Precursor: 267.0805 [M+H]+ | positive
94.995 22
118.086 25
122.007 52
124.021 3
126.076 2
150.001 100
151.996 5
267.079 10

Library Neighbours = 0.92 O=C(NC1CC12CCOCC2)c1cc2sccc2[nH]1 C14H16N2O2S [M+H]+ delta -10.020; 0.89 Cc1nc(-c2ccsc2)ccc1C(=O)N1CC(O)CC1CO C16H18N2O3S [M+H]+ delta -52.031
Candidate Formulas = C12H14N2O3S (+2.7 ppm), C9H13ClF2N4O (-5.2 ppm), C7H15ClN6OS (+5.9 ppm), C12H17ClF2S (+9.3 ppm); 32 CHNOPSFCl formulas within 10 ppm
Formula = C12H14N2O3S
Fragments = 150.001 C7H4NOS+, 122.007 C6H4NS+, 118.086 C5H12NO2+
Smiles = O=C(NCC1COCC1O)c1cc2sccc2[nH]1
Instrument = Bruker timsTOF Pro 2
Collision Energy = 20/40/60 eV combined
Ccs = 160.4
